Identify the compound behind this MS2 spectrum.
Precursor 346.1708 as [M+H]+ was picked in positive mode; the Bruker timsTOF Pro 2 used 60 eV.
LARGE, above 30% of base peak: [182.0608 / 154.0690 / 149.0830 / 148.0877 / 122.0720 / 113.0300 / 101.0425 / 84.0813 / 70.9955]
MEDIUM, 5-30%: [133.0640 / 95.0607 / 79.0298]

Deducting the [M+H]+ adduct from the precursor gives 346.1708 - 1.0073 = 345.1635 Da.
The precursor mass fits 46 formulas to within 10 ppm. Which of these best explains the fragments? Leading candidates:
C14H24FN5O2S +0.1 ppm, 93%
C17H23N5OS +3.5 ppm, 100%
C14H27N5OS2 -6.3 ppm, 93%
The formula C17H23N5OS best accounts for the observed fragments, at +3.5 ppm and RDBE 9.
Fragment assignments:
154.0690 C8H12NS+, loss of C9H12N4O
149.0830 C7H9N4+, loss of C10H15NOS
148.0877 C8H10N3+, loss of C9H14N2OS
122.0720 C6H8N3+, loss of C11H16N2OS
113.0300 C5H7NS+, loss of C12H17N4O
95.0607 C5H7N2+, loss of C12H17N3OS
79.0298 C4H3N2+, loss of C13H21N3OS
Fragment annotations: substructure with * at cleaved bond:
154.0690 *c1sc(CCCC)nc1C
148.0877 *CCN(CC*)c1ncccn1
113.0300 *Cc1nc(C)c(*)s1
79.0298 *c1ncccn1
The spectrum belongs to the C17H23N5OS compound CCCCc1nc(C)c(C(=O)N2CCN(c3ncccn3)CC2)s1.
